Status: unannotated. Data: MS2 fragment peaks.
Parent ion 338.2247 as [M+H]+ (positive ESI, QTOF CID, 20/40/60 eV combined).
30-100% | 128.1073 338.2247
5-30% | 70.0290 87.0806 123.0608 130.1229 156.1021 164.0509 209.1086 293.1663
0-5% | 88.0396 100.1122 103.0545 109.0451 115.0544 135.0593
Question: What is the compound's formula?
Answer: C18H28FN3O2
Question: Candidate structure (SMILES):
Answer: CCC1(C)CN(C(=O)NCc2ccc(F)c(CN(C)C)c2)CCO1
